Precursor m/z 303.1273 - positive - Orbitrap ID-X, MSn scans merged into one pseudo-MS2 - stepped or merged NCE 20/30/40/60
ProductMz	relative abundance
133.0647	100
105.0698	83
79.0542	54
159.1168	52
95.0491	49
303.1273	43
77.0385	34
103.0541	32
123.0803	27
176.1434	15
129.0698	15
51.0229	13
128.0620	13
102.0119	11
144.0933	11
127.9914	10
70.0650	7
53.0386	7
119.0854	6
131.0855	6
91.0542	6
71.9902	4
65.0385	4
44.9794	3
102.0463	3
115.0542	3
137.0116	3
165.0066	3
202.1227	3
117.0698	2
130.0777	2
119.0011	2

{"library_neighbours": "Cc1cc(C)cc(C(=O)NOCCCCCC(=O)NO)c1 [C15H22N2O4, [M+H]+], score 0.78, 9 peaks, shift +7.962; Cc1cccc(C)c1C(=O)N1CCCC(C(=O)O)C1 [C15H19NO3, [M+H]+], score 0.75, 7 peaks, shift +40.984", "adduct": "[M+H]+", "formula": "C15H18N4OS", "diagnostic_ions": "77.0385 = phenyl, 70.0650 = pyrrolinium (proline/pyrrolidine immonium)", "smiles": "Cc1ccc(C)c(C2CCCN2C(=O)Nc2cnns2)c1"}
